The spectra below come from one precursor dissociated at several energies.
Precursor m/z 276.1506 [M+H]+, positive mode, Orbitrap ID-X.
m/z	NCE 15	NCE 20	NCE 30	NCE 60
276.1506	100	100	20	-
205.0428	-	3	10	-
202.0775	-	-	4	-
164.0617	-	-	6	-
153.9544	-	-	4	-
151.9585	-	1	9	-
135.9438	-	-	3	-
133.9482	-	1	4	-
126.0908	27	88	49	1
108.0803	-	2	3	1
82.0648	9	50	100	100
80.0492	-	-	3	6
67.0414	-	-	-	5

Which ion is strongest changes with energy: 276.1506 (C15H19FN3O+) at the low end, 82.0648 (C5H8N+) at the high end.
Q: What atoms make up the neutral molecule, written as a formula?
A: C15H18FN3O
Q: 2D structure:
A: Cc1ccc(-c2noc(CCC3CCNC3)n2)cc1F
